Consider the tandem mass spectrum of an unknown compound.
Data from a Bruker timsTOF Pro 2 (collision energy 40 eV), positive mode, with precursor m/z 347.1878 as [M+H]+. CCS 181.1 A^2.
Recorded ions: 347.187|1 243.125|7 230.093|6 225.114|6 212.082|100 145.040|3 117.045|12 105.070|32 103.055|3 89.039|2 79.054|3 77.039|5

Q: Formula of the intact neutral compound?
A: C21H22N4O
Q: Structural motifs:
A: amide, benzene ring
Q: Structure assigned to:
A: 5-cyclopropyl-N-methyl-1-phenyl-N-(2-phenylethyl)-1H-1,2,4-triazole-3-carboxamide
Q: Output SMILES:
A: c1ccc(CCN(C)C(=O)c2nc(C3CC3)n(-c3ccccc3)n2)cc1
